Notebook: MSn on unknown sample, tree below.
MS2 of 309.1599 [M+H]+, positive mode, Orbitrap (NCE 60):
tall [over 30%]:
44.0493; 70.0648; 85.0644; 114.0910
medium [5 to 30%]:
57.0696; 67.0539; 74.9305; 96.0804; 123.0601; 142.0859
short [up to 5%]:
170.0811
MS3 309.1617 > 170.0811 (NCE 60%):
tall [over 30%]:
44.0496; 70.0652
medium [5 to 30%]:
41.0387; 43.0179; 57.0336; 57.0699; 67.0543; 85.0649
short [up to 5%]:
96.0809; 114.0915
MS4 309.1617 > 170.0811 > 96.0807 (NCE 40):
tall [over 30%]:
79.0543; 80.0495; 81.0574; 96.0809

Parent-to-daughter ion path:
C16H22FN2O3+ -(C8H10FN)-> C8H12NO3+ -(C2H2O3)-> C6H10N+
Question: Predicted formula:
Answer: C16H21FN2O3
Question: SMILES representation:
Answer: Cc1ccc(CNC(=O)CN2CCCCC(O)C2=O)cc1F
